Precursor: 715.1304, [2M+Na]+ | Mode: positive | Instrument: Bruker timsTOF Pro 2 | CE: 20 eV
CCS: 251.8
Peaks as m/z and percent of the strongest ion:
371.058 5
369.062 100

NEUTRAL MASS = 346.0711
FORMULA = C13H13F3N4O2S
